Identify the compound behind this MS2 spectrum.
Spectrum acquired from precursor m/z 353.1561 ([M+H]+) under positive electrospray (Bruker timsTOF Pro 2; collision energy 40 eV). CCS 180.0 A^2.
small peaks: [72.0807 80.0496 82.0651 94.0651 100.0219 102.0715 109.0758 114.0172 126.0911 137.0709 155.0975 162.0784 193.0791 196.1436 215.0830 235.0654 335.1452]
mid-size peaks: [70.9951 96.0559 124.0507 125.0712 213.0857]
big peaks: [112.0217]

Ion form [M+H]+; neutral M computed as 353.1561 - 1.0073 = 352.1488.
Taking C15H21FN6OS from the 64 candidates at 10 ppm (+1.9 ppm error, RDBE 8).
Assign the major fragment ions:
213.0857 C10H14FN2S+, loss of C5H8N4O
125.0712 C6H9N2O+, loss of C9H13FN4S
124.0507 C5H6N3O+, loss of C10H16FN3S
112.0217 C5H6NS+, loss of C10H16FN5O
96.0559 C4H6N3+, loss of C11H16FN3OS
Interpreted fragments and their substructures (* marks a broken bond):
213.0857 *CC1CC(F)CN1Cc1csc(C)n1
124.0507 *C(=O)CCc1nnc[nH]1
112.0217 *Cc1csc(C)n1
96.0559 *CCc1nnc[nH]1
This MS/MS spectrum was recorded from Cc1nc(CN2CC(F)CC2CNC(=O)CCc2nnc[nH]2)cs1, which has the formula C15H21FN6OS.
